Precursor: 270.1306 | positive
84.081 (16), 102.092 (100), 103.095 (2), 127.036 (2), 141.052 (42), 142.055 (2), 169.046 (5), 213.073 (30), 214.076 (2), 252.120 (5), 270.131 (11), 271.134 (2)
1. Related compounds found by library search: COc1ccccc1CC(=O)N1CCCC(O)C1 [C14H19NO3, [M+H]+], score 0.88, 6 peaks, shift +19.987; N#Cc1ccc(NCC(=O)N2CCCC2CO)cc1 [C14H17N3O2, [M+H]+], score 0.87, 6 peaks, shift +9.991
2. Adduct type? [M+H]+
3. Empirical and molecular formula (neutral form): C14H17F2NO2
4. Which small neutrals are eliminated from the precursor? H2O (water) to 252.120
5. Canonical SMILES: O=C(CCc1c(F)cccc1F)N(CCO)C1CC1
6. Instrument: Bruker timsTOF Pro 2
7. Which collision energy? 20 eV
8. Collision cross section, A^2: 154.8
